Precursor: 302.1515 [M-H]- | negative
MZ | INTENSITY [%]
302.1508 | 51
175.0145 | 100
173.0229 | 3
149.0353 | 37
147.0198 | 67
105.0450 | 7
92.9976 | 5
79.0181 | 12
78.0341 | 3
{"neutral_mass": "303.1583", "formula": "C16H21N3O3", "fragments": "175.0145 C8H3N2O3-; 149.0353 C7H5N2O2-; 147.0198 C7H3N2O2-; 105.0450 C6H5N2-; 79.0181 C5H3O-", "groups": "amide, furan, pyrimidine, long alkyl chain", "smiles": "Cc1oc2nc[nH]c(=O)c2c1C(=O)NC1CCCCCCC1", "instrument": "Bruker timsTOF Pro 2", "collision_energy": "40 eV", "ccs": "174.6"}
